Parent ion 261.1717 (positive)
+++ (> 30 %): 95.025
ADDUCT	[M+H]+
CANDIDATE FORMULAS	C14H20N4O (+2.7 ppm), C12H25N2O2P (-3.6 ppm), C13H25ClN2O (-4.3 ppm), C9H20F4N4 (+7.7 ppm); 8 CHNOPSFCl formulas within 10 ppm
FORMULA	C14H20N4O
FRAGMENTS	95.025 C4H3N2O+
NAME	N-(2-cyanoethyl)-N-(cyclopropylmethyl)-1-(propan-2-yl)-1H-pyrazole-5-carboxamide
SMILES	c1(C(=O)N(CCC#N)CC2CC2)ccnn1C(C)C
INSTRUMENT	Bruker timsTOF Pro 2
COLLISION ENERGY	60 eV
CCS	160.1
